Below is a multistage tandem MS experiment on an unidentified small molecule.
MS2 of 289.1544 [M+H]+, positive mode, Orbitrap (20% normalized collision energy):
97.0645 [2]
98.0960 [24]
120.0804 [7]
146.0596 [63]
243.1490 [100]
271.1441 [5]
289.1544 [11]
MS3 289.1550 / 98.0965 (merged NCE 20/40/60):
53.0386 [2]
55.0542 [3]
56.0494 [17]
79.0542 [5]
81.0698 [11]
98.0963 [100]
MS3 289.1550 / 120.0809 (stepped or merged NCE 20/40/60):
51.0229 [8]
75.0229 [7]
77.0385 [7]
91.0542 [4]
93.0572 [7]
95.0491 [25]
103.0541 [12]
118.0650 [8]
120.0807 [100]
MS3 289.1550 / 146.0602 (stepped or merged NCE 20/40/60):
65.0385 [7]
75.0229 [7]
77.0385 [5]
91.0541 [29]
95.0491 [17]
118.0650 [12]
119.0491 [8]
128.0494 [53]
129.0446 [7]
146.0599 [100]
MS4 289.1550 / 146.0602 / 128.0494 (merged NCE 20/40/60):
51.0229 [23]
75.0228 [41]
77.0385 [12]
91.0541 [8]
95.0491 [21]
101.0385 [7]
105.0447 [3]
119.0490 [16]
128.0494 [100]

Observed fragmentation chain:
C16H21N2O3+, minus C10H9NO3 gives C6H12N+
C16H21N2O3+, minus C8H11NO3 gives C8H10N+
C16H21N2O3+, minus C7H13NO2 gives C9H8NO+, minus H2O gives C9H6N+
formula: C16H20N2O3
smiles: c1ccc2c(c1)CCN2C(=O)NC1(C(=O)O)CCCCC1
